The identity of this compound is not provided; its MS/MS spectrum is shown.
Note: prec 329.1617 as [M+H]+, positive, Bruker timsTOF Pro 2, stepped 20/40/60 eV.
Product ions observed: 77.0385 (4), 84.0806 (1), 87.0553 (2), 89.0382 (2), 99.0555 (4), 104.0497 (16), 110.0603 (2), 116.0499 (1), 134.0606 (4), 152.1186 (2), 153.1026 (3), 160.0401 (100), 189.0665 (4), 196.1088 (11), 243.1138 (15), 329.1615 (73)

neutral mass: 328.1535
precursor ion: C17H21N4O3+
formula: C17H20N4O3
rdbe: 10
smiles: n1c(C)ccc2oc(C(=O)N3CCCC(N4CCNC4=O)C3)cc12
name: 1-(1-{5-methylfuro[3,2-b]pyridine-2-carbonyl}piperidin-3-yl)imidazolidin-2-one
